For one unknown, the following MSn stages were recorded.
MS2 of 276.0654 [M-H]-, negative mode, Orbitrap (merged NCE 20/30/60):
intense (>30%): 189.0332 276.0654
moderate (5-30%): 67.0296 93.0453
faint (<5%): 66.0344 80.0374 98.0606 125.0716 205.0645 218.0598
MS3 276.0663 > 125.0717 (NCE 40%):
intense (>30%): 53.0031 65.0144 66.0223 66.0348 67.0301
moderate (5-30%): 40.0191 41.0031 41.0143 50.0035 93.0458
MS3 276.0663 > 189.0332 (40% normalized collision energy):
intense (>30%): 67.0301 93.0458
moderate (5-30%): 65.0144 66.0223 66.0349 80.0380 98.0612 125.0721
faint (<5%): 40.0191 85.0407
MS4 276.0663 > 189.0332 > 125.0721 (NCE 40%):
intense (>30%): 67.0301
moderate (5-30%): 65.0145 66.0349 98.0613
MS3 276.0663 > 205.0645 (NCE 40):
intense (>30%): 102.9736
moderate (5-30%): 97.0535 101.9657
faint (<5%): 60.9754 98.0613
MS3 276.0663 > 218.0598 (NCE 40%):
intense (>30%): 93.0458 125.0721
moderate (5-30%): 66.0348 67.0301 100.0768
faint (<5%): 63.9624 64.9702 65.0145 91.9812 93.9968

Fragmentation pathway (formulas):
C9H14N3O5S- -(C3H5NO4S)-> C6H9N2O-
C9H14N3O5S- -(C3H5NO2)-> C6H9N2O3S- -(O2S)-> C6H9N2O-
C9H14N3O5S- -(C2H2O2)-> C7H12N3O3S-
FORMULA: C9H15N3O5S
SMILES: C(COC)n1cc(S(=O)(=O)N(C)CC(=O)O)cn1
